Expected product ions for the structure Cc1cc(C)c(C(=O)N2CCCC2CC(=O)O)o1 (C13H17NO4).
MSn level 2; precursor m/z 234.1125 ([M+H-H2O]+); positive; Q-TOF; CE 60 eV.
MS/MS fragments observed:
large, above 30% of base peak: [123.0443 [C7H7O2+]]
medium, 5-30%: [65.0384 [C5H5+] 67.0554 [C5H7+] 77.0388 [C6H5+]]
Ion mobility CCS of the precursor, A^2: 148.6
